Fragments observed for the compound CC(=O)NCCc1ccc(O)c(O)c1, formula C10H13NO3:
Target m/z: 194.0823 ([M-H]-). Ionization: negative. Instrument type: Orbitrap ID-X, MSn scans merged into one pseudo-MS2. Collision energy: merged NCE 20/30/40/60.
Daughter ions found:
mz,intensity,formula
41.0030,5,C2HO-
41.9981,6,CNO-
44.9978,2,
58.0294,9,C2H4NO-
81.0344,3,C5H5O-
93.0344,3,C6H5O-
95.0500,7,C6H7O-
107.0501,3,C7H7O-
122.0370,10,C7H6O2-
123.0449,100,C7H7O2-
135.0449,7,C8H7O2-
194.0817,73,C10H12NO3-
